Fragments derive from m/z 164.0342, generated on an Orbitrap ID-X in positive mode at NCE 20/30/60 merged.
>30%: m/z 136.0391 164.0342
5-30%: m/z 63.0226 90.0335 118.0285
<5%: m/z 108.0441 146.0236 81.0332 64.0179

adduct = [M+H]+
fragments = 136.0391 C7H6NO2+; 118.0285 C7H4NO+; 90.0335 C6H4N+
neutral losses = CO (carbon monoxide) to 136.0391, CH2O2 (formic acid (or H2O + CO)) to 118.0285
formula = C8H5NO3
rdbe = 7
groups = carboxylic acid; pyridine; furan
smiles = O=C(O)c1nccc2occc12
